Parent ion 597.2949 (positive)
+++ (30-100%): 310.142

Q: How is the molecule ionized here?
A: [2M+Na]+
Q: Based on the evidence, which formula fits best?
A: C17H21NO3
Q: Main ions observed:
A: 310.142 C17H21NNaO3+
Q: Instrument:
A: Bruker timsTOF Pro 2
Q: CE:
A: 20 eV
Q: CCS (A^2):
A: 248.6
